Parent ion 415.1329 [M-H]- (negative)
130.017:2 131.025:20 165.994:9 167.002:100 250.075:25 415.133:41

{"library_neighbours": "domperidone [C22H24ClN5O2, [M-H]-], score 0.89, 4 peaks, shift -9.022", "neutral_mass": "416.1415", "candidate_formulas": "C21H30ClFOS2 (-2.1 ppm), C14H27ClFN4O5P (+2.4 ppm), C21H22ClFN4O2 (-3.3 ppm); 100 CHNOPSFCl formulas within 5 ppm", "formula": "C21H22ClFN4O2", "fragments": "250.075 C12H13ClN3O-, 167.002 C7H4ClN2O-, 165.994 C7H3ClN2O-, 131.025 C7H3N2O-", "smiles": "O=C(NCCN1CCC(n2c(=O)[nH]c3cc(Cl)ccc32)CC1)c1ccc(F)cc1", "name": "Halopemide", "instrument": "Orbitrap ID-X, MSn scans merged into one pseudo-MS2", "collision_energy": "NCE 20/40/45/60 merged"}
